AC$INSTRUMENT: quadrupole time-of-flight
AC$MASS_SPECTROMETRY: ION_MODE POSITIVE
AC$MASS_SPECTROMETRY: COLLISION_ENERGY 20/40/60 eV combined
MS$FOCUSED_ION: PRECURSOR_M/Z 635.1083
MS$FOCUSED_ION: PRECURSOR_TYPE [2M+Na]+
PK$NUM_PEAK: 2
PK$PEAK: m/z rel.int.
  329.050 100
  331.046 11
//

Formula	C15H15ClN2OS
Rdbe	9
